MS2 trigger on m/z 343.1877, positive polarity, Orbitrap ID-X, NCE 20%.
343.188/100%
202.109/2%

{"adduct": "[M+H]+", "neutral_mass": "342.1804", "candidate_formulas": "C17H22N6O2 (0.0 ppm), C13H27FN2O7 (+0.6 ppm), C19H25F3O2 (-0.7 ppm), C16H32ClFO2S (+2.5 ppm), C22H27FS (-3.9 ppm); 22 CHNOPSFCl formulas within 5 ppm", "formula": "C17H22N6O2", "precursor_ion": "C17H23N6O2+", "groups": "amide; morpholine; pyrazole; pyrimidine", "smiles": "O1CCN(C(=O)C2CN(c3cc(-n4nc(C)cc4C)ncn3)C2)CC1"}
